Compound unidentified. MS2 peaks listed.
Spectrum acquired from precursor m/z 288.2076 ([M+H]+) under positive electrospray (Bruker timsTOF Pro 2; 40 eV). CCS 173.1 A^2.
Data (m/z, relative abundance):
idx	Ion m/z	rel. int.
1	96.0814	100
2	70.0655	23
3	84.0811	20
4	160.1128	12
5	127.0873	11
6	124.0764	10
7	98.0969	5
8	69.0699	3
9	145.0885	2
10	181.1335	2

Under [M+H]+, neutral M equals 288.2076 - 1.0073 = 287.2003 Da.
Got 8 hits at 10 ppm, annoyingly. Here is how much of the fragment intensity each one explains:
C17H25N3O +2.0 ppm, 100%
C14H26FN3O2 -2.0 ppm, 92%
C14H29N3OS -9.8 ppm, 92%
Best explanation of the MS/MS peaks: C17H25N3O (+2.0 ppm, RDBE 7).
Interpretation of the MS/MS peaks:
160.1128 C11H14N+, loss of C6H12N2O
127.0873 C6H11N2O+, loss of C11H15N
96.0814 C6H10N+, loss of C11H16N2O
84.0811 C5H10N+, loss of C12H16N2O; tetrahydropyridinium (piperidine type)
70.0655 C4H8N+, loss of C13H18N2O
Here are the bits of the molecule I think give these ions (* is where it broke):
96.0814 *CN1CCC(*)CC1
84.0811 *C1CCN(*)CC1
Name: 2-{4-[(4-methylphenyl)amino]piperidin-1-yl}-N-(prop-2-en-1-yl)acetamide; Formula: C17H25N3O; SMILES: C=CCNC(=O)CN1CCC(Nc2ccc(C)cc2)CC1
